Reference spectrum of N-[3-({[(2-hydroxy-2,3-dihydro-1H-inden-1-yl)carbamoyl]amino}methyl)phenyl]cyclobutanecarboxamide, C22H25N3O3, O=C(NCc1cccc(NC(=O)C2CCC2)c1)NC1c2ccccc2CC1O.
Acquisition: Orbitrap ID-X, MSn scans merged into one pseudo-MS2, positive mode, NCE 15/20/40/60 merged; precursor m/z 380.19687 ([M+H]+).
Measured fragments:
mz,intensity
51.02293,14
55.01785,8
55.05423,38
77.03853,26
79.05419,26
91.05422,7
95.04912,23
103.05419,18
105.06985,62
106.06511,24
115.05423,8
132.08079,3
133.06481,100
149.07098,7
150.09145,19
160.07572,6
188.10706,96
205.13381,8
231.11309,16
248.13981,6
